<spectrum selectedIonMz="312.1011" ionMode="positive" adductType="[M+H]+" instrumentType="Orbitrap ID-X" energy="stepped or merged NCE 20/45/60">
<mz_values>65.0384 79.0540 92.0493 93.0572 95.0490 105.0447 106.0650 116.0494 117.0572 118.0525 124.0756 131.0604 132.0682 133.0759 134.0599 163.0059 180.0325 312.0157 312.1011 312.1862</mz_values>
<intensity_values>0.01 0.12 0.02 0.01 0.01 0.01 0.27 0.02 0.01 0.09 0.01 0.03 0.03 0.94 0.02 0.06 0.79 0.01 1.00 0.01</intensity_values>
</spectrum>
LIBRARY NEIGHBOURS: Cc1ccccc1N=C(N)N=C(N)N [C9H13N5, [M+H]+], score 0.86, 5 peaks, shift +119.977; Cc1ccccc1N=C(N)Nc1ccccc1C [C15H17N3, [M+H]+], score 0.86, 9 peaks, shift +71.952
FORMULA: C16H14ClN5
RDBE: 12
GROUPS: benzene ring; pyrrolidine; pyrazole; pyrimidine; aryl chloride
SMILES: Clc1ccc2ncnc(N3C4CCC3c3cn[nH]c3C4)c2c1
